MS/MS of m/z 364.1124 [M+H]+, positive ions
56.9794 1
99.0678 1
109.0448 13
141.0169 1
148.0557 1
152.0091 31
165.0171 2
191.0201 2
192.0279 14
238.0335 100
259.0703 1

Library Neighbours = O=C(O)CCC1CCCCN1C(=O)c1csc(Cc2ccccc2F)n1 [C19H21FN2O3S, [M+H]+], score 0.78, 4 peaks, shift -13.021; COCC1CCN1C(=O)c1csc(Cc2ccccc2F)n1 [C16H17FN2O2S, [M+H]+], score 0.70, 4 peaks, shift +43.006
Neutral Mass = 363.1053
Formula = C17H18FN3O3S
Fragments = 192.0279 C10H7FNS+, 109.0448 C7H6F+
Rdbe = 10
Groups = amide, benzene ring, morpholine, thiazole, aryl fluoride
Smiles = CC1OCCN(C(=O)c2csc(Cc3ccccc3F)n2)C1C(N)=O
Instrument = Orbitrap ID-X
Collision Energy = NCE 60%
